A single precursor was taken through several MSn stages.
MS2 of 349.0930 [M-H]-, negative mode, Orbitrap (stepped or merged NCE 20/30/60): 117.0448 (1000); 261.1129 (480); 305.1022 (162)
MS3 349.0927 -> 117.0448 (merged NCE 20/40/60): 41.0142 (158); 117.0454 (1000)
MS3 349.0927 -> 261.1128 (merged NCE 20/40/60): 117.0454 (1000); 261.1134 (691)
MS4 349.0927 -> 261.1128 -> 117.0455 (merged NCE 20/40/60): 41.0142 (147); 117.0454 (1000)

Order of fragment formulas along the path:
C18H13N4O4- -(C2O4)-> C16H13N4-
Candidate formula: C18H14N4O4
Output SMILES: O=C(O)c1cccc(Nc2ccnc(Nc3ccccc3C(=O)O)n2)c1
